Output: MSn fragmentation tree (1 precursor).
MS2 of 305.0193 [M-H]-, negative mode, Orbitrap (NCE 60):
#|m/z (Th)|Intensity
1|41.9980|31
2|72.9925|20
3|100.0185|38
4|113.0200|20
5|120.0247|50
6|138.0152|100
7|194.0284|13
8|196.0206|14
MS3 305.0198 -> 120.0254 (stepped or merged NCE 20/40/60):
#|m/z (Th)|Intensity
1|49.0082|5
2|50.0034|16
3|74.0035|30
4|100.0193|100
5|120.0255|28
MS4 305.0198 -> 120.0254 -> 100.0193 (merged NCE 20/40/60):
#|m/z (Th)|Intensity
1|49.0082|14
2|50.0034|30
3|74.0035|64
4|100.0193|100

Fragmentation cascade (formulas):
C14H7F2N2O2S- -(C7H4FNO2S)-> C7H3FN- -(FH)-> C7H2N-
Anyone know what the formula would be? C14H8F2N2O2S
Canonical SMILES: c1(-c2ccsc2)cc(NC(=O)c2ccc(F)c(F)c2)on1
